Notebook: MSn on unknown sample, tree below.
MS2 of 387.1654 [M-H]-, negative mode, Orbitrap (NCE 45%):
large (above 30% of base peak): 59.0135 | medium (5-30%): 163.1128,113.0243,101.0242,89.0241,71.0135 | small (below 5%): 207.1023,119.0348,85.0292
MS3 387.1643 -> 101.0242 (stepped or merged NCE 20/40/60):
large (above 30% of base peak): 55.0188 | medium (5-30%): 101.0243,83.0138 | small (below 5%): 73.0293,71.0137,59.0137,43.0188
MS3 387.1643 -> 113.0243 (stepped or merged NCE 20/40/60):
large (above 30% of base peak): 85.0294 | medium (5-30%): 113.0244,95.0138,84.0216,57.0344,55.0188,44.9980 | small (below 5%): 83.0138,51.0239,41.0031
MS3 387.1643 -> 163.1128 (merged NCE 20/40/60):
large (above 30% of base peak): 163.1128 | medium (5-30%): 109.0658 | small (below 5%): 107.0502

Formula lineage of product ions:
C18H27O9- -(C14H22O6)-> C4H5O3-
C18H27O9- -(C13H22O6)-> C5H5O3-
C18H27O9- -(C7H12O8)-> C11H15O-
Assigned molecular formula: C18H28O9
Can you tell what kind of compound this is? Lipids and lipid-like molecules > Fatty Acyls > Fatty acyl glycosides
Biosynthetic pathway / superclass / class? Fatty acids; Fatty acyl glycosides; Fatty acyl glycosides of mono- and disaccharides
Propose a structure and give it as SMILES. O=C(O)CC1CCC(=O)C1CC=CCCOC1OC(CO)C(O)C(O)C1O
